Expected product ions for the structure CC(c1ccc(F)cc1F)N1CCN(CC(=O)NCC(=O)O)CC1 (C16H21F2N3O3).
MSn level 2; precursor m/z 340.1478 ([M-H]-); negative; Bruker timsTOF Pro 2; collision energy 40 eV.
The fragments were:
MEDIUM (5–30 %): 93.0117 93.0147 99.0556 113.0211 308.1618
STRONG (> 30 %): 74.0239
CCS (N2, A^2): 191.7
